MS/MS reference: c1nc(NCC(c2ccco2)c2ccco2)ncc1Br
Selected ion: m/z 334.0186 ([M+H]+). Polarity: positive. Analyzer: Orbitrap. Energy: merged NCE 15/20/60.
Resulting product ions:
**Strong (over 30%)** 161.0596 [C10H9O2+],185.9661 [C5H5BrN3+],265.9925 [C10H9BrN3O+]
**Medium (5 to 30%)** 105.0697 [C8H9+],107.0477 [C5H5N3+],173.9662 [C4H5BrN3+],237.9976 [C9H9BrN3+],334.0186 [C14H13BrN3O2+]
